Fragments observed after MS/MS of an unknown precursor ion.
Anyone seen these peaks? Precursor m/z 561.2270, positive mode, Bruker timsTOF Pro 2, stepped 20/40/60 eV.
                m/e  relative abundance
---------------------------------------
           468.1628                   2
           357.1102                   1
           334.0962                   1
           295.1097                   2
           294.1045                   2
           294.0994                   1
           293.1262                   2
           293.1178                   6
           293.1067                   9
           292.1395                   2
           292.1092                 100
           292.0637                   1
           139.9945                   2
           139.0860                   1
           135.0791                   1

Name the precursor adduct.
[2M+Na]+
Q: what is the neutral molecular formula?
C12H19N3O2S
2D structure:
CC(C)(CNC(=O)NCCc1cccs1)C(N)=O
Molecule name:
2,2-dimethyl-3-({[2-(thiophen-2-yl)ethyl]carbamoyl}amino)propanamide
